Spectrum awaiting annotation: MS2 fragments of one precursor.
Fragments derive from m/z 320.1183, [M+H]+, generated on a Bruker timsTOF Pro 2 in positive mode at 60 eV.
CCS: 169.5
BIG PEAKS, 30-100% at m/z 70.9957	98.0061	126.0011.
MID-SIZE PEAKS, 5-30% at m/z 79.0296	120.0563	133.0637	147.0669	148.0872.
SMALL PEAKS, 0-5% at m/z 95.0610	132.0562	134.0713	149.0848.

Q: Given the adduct [M+H]+, what is the neutral mass? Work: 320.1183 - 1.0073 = 319.1110 Da.
Taking C14H17N5O2S from the 56 candidates at 10 ppm (+2.3 ppm error, RDBE 9).
Consistent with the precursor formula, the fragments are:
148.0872 C8H10N3+, loss of C6H8N2O2S
147.0669 C7H7N4+, loss of C7H11NO2S
134.0713 C7H8N3+, loss of C7H10N2O2S
126.0011 C5H4NOS+, loss of C9H14N4O
120.0563 C6H6N3+, loss of C8H12N2O2S
98.0061 C4H4NS+, loss of C10H14N4O2
79.0296 C4H3N2+, loss of C10H15N3O2S
Compound: COCc1ncsc1C(=O)N1CCN(c2cnccn2)CC1; Formula: C14H17N5O2S
